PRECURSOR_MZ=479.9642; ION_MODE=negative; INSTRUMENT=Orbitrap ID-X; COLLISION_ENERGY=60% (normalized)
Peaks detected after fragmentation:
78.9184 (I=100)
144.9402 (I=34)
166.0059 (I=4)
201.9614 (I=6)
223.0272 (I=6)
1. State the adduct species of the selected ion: [M-H]-
2. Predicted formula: C18H14BrCl2N5O2
3. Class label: Pyridines and derivatives / Pyrazolylpyridines
4. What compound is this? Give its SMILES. CNC(=O)c1cc(Cl)cc(C)c1NC(=O)c1cc(Br)nn1-c1ncccc1Cl
5. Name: Chlorantraniliprole
